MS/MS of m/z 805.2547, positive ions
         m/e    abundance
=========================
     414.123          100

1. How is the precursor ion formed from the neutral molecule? [2M+Na]+
2. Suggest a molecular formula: C22H18FN3O3
3. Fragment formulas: 414.123 C22H18FN3NaO3+
4. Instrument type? Bruker timsTOF Pro 2
5. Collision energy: 20/40/60 eV combined
6. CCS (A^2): 271.6
